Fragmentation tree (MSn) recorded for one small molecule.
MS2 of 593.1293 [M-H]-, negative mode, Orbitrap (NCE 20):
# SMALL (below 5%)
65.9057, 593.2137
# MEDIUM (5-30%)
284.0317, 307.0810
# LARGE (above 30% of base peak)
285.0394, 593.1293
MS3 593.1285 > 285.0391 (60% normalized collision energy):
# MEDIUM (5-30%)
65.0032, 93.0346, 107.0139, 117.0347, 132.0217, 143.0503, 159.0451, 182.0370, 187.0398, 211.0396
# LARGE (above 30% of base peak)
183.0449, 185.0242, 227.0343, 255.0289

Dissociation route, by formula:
C30H25O13- -(C15H16O7)-> C15H9O6-
1. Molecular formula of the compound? C30H26O13
2. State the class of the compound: Flavonoids / Flavonoid glycosides
3. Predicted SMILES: O=C(C=Cc1ccc(O)cc1)OCC1OC(Oc2c(-c3ccc(O)cc3)oc3cc(O)cc(O)c3c2=O)C(O)C(O)C1O
4. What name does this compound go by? Tiliroside
